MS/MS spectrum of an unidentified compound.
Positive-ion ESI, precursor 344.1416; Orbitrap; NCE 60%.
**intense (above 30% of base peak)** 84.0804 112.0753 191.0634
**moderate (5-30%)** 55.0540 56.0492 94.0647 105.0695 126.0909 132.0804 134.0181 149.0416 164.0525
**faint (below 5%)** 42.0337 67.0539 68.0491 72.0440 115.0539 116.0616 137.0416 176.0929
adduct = [M+H]+
precursor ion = C18H22N3O2S+
fragments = 191.0634 C10H11N2S+; 126.0909 C7H12NO+; 112.0753 C6H10NO+; 84.0804 C5H10N+; 56.0492 C3H6N+
diagnostic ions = 84.0804 = tetrahydropyridinium (piperidine type)
formula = C18H21N3O2S
smiles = C1CC(C(=O)Nc2nc(-c3ccccc3C)cs2)CCN1C(C)=O
